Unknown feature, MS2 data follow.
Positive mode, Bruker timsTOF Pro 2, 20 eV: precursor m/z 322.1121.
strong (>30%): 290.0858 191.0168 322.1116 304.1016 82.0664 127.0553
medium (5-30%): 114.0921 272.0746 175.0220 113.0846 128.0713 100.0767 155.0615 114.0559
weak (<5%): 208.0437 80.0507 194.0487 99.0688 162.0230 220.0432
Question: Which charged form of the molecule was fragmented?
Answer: [M+H]+
Question: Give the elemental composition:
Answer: C16H19NO4S
Question: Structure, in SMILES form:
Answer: COC1CC(CO)N(S(=O)(=O)c2ccc3ccccc3c2)C1
